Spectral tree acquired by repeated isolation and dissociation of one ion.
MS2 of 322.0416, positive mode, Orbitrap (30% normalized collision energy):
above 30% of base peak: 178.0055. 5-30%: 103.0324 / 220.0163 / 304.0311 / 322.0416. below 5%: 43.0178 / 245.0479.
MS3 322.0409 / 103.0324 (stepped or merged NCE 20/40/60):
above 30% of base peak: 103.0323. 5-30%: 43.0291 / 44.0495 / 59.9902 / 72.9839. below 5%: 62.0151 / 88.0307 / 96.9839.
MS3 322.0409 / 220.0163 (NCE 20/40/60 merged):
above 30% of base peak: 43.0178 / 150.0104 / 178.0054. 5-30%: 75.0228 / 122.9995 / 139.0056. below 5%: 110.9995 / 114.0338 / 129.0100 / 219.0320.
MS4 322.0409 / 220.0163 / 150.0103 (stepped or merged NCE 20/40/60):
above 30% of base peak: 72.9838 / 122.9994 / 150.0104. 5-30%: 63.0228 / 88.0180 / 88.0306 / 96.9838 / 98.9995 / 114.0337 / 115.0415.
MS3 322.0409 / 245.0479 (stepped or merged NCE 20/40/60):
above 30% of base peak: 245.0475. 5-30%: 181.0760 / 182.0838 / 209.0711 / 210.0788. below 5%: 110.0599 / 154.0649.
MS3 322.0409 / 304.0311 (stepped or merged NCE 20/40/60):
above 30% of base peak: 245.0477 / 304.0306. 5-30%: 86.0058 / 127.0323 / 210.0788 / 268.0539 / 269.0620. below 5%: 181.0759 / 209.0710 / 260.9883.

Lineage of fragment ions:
C14H13ClN3O2S+, minus C11H6ClNO2 gives C3H7N2S+
C14H13ClN3O2S+, minus C3H6N2S gives C11H7ClNO2+, minus C3H2O2 gives C8H5ClN+
C14H13ClN3O2S+, minus H2O gives C14H11ClN3OS+
Adduct	[M+H]+
Formula	C14H12ClN3O2S
Smiles	c1(C(=O)NC2=NCCS2)c(-c2ccccc2Cl)noc1C
